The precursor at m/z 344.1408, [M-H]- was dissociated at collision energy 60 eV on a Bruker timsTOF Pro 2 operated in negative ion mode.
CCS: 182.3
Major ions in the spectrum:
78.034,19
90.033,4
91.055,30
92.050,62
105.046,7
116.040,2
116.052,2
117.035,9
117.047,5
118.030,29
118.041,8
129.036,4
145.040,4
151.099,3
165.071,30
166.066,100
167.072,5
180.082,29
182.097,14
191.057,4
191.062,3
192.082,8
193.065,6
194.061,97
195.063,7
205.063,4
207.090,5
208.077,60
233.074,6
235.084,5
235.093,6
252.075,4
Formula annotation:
C21H19N3O2
Which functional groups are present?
amide, benzene ring, pyridine
Q: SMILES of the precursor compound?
c1ccc(CNC(=O)c2ccccc2NC(=O)c2ccccc2C)cn1
